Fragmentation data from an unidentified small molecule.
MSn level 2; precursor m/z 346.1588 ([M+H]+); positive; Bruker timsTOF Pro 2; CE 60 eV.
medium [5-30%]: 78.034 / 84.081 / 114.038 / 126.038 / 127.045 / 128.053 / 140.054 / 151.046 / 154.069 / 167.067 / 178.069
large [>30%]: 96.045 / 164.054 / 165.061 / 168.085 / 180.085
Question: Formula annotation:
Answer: C18H23N3O2S
Question: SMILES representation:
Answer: Cc1nc(C2CCCN(C(=O)CCn3ccccc3=O)C2)sc1C
